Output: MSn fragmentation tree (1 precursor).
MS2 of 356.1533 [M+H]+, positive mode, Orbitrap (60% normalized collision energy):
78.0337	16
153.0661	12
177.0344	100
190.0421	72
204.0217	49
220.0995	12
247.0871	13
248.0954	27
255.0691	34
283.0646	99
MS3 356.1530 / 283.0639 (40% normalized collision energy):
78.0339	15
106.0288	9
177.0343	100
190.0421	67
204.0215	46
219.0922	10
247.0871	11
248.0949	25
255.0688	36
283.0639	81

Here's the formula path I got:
C20H23ClN3O+, minus C4H11N gives C16H12ClN2O+
- Formula: C20H22ClN3O
- What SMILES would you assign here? CC(C)(C)NCc1ccc(Nc2ccnc3cc(Cl)ccc23)cc1O
- Compound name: N-tert-butyl isoquine
